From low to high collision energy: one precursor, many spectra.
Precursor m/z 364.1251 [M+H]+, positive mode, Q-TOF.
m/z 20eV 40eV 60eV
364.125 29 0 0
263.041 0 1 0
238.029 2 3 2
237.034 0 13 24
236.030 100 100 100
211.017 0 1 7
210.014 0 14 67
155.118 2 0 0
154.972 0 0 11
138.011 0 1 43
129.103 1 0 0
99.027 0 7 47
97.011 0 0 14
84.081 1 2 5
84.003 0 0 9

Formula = C18H22ClN3OS
Smiles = Cc1nc(-c2ccc(Cl)cc2)sc1C(C)NC(=O)CNCC1CC1
